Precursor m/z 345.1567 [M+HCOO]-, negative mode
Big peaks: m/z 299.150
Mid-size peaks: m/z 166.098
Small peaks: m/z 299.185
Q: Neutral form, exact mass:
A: 300.1586
Q: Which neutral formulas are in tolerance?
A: C16H20N4O2 (-0.4 ppm), C8H22ClFN8O (-1.4 ppm), C13H24ClF3N2 (+1.6 ppm), C9H20N10S (-2.7 ppm), C10H26Cl2N6 (-3.7 ppm); 15 CHNOPSFCl formulas within 5 ppm
Q: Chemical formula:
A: C16H20N4O2
Q: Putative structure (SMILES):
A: COc1ccc(C=NNC(=O)c2cc(C(C)(C)C)[nH]n2)cc1
Q: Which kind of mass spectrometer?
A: Orbitrap ID-X
Q: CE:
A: NCE 20%
